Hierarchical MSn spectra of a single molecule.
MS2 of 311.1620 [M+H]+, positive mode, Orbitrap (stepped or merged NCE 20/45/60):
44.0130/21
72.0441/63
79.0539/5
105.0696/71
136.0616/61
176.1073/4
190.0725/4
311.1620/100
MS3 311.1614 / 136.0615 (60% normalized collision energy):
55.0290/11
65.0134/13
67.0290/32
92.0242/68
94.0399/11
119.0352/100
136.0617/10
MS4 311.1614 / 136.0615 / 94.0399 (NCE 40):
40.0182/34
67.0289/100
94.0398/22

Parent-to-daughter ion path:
C16H19N6O+, minus C11H13NO gives C5H6N5+, minus CH2N2 gives C4H4N3+
Formula	C16H18N6O
Smiles	CC(NC(=O)CCn1cnc2c(N)ncnc21)c1ccccc1
Name	3-(6-amino-9H-purin-9-yl)-N-[(1S)-1-phenylethyl]propanamide
